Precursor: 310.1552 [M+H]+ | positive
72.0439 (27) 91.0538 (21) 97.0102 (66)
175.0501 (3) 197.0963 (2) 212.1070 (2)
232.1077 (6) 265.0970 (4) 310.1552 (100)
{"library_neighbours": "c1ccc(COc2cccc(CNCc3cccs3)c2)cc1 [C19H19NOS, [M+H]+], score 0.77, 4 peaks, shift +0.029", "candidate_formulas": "C18H19N3O2 (+0.6 ppm), C8H17F2N9O2 (+1.9 ppm), C13H22F3N3S (-2.4 ppm), C15H23ClF3N (+2.6 ppm), C13H20ClN7 (+3.4 ppm); 14 CHNOPSFCl formulas within 5 ppm", "formula": "C18H19N3O2", "smiles": "Cc1nc2c(O)cc(C(=O)N(C)C)cc2n1Cc1ccccc1", "instrument": "Orbitrap ID-X", "collision_energy": "NCE 20%"}
